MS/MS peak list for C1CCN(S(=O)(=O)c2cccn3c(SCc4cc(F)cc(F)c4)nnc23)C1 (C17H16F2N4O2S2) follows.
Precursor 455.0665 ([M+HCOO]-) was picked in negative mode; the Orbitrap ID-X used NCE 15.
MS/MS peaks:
mz,intensity,formula
44.9976,100,
251.0589,5,
409.0603,26,C17H15F2N4O2S2-
